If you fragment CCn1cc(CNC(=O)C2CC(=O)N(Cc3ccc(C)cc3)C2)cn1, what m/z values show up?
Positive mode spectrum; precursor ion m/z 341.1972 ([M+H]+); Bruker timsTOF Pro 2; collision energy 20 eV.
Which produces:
105.0702 999 C8H9+
109.0764 911 C6H9N2+
341.1969 270 C19H25N4O2+
97.0764 112 C5H9N2+
213.1390 108
201.1389 89 C13H17N2+
245.1278 73 C14H17N2O2+
81.0450 34 C4H5N2+
237.1349 27 C11H17N4O2+
